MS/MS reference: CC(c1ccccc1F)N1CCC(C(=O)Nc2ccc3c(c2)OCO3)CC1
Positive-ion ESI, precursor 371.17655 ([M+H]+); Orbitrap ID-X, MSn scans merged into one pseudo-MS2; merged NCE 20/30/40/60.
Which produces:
strong (>30%): 51.02290 55.05417 77.03847 84.08064 95.04903 103.05406 112.07553 123.06024 249.12333 371.17623
medium (5-30%): 56.04941 94.06503
